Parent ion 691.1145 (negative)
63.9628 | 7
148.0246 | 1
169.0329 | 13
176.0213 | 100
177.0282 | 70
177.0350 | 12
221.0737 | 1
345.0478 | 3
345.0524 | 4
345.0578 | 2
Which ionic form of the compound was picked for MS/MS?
[2M-H]-
Elemental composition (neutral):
C14H13F3N2O3S
Which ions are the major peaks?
177.0282 C6H4F3N2O-, 169.0329 C8H9O2S-, 63.9628 O2S-
Best-matching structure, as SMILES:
Cc1cccc(CS(=O)(=O)Nc2cc(C(F)(F)F)c[nH]c2=O)c1
MS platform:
Bruker timsTOF Pro 2
Collision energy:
60 eV
CCS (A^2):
238.5
